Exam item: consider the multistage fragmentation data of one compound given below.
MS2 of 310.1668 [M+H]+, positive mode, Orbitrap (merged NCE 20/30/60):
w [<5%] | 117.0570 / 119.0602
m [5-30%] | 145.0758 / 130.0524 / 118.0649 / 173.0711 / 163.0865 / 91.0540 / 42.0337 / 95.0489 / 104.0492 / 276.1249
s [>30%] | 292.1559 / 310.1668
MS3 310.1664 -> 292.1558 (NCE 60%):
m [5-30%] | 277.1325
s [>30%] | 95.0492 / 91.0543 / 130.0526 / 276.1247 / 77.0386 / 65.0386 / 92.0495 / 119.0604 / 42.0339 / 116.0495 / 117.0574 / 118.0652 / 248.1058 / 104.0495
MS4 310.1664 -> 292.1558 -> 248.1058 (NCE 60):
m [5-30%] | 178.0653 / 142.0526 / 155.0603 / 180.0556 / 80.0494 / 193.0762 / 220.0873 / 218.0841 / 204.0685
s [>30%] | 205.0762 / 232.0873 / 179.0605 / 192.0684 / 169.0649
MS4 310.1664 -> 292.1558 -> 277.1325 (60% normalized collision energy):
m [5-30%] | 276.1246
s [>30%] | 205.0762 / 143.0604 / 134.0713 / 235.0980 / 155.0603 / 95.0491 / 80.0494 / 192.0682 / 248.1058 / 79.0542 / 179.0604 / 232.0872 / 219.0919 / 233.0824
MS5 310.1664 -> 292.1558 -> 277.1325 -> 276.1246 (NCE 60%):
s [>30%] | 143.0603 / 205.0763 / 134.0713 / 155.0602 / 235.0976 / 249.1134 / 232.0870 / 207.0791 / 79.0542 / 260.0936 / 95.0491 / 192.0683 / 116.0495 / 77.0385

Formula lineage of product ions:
C17H20N5O+ -(H2O)-> C17H18N5+ -(C2H6N)-> C15H12N4+
C17H20N5O+ -(H2O)-> C17H18N5+ -(CH3)-> C16H15N5+ -(H)-> C16H14N5+
Question: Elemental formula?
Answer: C17H19N5O
Question: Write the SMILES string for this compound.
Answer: Cc1c(NC(=O)c2cc(C#N)cc(N(C)C)c2)n[nH]c1C1CC1
